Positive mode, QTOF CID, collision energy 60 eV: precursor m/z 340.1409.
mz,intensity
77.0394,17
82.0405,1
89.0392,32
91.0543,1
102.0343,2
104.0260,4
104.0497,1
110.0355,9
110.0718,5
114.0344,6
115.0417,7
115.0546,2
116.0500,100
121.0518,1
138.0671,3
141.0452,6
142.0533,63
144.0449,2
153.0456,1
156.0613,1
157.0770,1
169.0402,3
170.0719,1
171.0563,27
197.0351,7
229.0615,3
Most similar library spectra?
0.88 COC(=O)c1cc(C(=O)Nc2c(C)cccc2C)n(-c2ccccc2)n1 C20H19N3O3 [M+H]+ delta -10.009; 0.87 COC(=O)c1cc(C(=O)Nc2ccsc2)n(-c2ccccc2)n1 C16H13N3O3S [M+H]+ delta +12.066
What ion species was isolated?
[M+H]+
Predicted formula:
C17H17N5O3
What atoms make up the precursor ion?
C17H18N5O3+
Exercise: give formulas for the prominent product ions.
197.0351 C11H5N2O2+; 171.0563 C10H7N2O+; 142.0533 C9H6N2+; 141.0452 C9H5N2+; 110.0718 C5H8N3+; 110.0355 C4H4N3O+; 104.0260 C5H2N3+; 77.0394 C6H5+
Structure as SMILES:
CCn1cc(NC(=O)c2cc(C(=O)OC)nn2-c2ccccc2)cn1
